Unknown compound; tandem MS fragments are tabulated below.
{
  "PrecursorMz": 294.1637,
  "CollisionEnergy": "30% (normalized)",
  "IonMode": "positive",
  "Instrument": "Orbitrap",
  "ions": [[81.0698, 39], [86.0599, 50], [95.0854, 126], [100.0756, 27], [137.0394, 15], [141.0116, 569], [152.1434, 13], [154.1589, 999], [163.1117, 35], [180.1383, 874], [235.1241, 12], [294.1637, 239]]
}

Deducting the [M+H]+ adduct from the precursor gives 294.1637 - 1.0073 = 293.1564 Da.
Only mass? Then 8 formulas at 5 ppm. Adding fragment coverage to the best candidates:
C15H23N3OS +0.8 ppm, 99%
C13H25FNO3P +2.8 ppm, 77%
C12H21F2N3O3 +4.5 ppm, 77%
Under C15H23N3OS, m/z 141.0116 reads as C5H5N2OS+; under C12H21F2N3O3 it has no valid formula.
Final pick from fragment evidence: C15H23N3OS, at +0.8 ppm, RDBE 6.
Fragment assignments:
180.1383 C11H18NO+, loss of C4H6N2S
154.1589 C10H20N+, loss of C5H4N2OS
141.0116 C5H5N2OS+, loss of C10H19N
95.0854 C7H11+, loss of C8H13N3OS
86.0599 C4H8NO+, loss of C11H16N2S
Parts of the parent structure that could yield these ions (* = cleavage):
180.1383 *C(=O)N1CCCC2(CCCCC2)C1
154.1589 *N1CCCC2(CCCCC2)C1
141.0116 *C(=O)Nc1nc(C)cs1
Confirmed: Cc1csc(NC(=O)N2CCCC3(CCCCC3)C2)n1 (C15H23N3OS).
